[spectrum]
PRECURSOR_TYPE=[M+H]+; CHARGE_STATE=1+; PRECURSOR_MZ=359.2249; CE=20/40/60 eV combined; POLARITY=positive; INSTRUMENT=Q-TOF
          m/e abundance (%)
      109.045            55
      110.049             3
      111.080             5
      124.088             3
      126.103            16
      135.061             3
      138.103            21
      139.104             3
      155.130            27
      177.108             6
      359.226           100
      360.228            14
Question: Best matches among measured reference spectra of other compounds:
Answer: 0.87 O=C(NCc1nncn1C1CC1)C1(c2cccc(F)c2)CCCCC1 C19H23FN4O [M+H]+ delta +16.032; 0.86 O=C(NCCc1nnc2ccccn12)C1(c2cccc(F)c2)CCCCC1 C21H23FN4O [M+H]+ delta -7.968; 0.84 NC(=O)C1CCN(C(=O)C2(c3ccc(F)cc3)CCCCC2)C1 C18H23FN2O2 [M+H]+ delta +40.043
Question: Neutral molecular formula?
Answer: C20H27FN4O
Question: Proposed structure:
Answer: CC(C)c1nnc(CNC(=O)C2(c3ccc(F)cc3)CCCCC2)n1C
Question: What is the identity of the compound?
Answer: 1-(4-fluorophenyl)-N-{[4-methyl-5-(propan-2-yl)-4H-1,2,4-triazol-3-yl]methyl}cyclohexane-1-carboxamide
